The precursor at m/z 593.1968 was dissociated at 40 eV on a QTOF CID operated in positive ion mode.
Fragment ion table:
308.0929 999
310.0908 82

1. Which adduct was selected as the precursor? [2M+Na]+
2. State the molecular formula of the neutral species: C13H19NO4S
3. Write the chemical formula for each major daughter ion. 308.0929 C13H19NNaO4S+
4. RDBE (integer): 5
